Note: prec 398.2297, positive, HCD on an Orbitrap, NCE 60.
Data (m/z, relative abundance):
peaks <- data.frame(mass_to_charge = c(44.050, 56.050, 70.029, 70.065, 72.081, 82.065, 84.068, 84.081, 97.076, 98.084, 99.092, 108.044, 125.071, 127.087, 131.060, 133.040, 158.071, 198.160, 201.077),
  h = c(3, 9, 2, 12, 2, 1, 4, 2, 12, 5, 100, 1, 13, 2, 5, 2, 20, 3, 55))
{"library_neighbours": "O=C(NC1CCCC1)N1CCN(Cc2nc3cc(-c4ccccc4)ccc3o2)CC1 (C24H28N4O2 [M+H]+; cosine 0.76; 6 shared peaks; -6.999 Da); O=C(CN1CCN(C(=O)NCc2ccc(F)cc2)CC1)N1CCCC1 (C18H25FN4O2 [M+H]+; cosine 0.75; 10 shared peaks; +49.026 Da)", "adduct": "[M+H]+", "neutral_mass": "397.2226", "candidate_formulas": "C20H27N7O2 (-0.5 ppm), C19H31N3O6 (+2.9 ppm), C14H33Cl2N9 (-3.0 ppm), C22H36ClNOS (+4.6 ppm); 27 CHNOPSFCl formulas within 5 ppm", "formula": "C20H27N7O2", "smiles": "O=C(CN1CCN(C(=O)NCc2cccnc2-n2ccnc2)CC1)N1CCCC1"}
